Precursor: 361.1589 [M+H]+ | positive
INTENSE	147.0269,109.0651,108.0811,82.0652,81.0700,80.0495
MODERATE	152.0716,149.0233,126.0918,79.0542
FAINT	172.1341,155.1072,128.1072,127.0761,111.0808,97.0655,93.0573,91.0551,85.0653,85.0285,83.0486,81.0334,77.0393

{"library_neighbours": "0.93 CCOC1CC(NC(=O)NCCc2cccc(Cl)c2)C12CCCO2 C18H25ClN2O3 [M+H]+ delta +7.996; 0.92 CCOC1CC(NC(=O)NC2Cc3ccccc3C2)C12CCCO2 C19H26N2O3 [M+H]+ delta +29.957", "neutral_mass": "360.1508", "formula": "C19H24N2O3S", "smiles": "C(C)OC1CC(NC(=O)NCc2csc3ccccc23)C12CCCO2", "instrument": "Bruker timsTOF Pro 2", "collision_energy": "40 eV", "ccs": "181.9"}
